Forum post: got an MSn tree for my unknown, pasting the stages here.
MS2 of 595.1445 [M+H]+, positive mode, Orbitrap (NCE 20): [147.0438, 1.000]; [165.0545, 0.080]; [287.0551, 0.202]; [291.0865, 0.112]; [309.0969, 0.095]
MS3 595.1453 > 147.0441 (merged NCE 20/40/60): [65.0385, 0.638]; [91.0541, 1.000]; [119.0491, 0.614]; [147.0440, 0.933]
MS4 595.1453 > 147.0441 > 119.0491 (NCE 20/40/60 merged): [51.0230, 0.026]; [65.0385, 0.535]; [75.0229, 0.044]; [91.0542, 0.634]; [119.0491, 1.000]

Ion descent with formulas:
C30H27O13+ -(C21H20O11)-> C9H7O2+ -(CO)-> C8H7O+
FORMULA: C30H26O13
CLASS: Flavonoid glycosides
NP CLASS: Shikimates and Phenylpropanoids / Flavonoids / Flavonols
SMILES: O=C(C=Cc1ccc(O)cc1)OCC1OC(Oc2c(-c3ccc(O)cc3)oc3cc(O)cc(O)c3c2=O)C(O)C(O)C1O
NAME: Tiliroside
REPORTED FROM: Quercus ilex, Phlomoides spectabilis, among others
